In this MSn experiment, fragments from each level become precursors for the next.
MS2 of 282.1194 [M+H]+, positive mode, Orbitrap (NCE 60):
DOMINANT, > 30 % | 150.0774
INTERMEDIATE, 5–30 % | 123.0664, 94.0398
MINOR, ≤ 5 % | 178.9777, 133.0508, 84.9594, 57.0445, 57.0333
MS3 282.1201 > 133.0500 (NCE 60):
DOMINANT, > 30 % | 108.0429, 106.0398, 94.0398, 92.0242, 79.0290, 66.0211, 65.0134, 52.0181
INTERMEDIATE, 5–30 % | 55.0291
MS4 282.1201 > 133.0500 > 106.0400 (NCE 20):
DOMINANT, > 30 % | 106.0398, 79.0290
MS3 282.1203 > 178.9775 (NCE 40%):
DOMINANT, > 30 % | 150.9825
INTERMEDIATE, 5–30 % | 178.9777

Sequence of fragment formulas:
C11H16N5O4+ -(C6H7N5)-> C5H9O4+
{"formula": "C11H15N5O4", "smiles": "CNc1ncnc2c1ncn2C1OC(CO)C(O)C1O", "name": "N6-Methyladenosine"}
